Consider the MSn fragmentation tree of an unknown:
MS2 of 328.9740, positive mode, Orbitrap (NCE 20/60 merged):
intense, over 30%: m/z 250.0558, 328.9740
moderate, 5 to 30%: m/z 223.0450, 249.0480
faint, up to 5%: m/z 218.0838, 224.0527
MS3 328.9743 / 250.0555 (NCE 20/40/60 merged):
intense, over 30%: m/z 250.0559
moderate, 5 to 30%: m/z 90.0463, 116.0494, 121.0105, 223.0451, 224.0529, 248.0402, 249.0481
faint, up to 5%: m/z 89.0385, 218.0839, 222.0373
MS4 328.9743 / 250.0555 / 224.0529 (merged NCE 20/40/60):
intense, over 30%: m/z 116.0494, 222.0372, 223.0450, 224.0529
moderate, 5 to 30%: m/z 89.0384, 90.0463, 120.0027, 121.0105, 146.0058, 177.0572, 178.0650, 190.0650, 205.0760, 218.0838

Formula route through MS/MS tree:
C15H10BrN2S+, minus Br gives C15H10N2S+, minus CN gives C14H10NS+
Adduct	[M+H]+
Formula	C15H9BrN2S
Smiles	Brc1ccc(-c2cn3c(n2)sc2ccccc23)cc1
Name	2-(4-bromophenyl)benzo[d]imidazo[2,1-b]thiazole
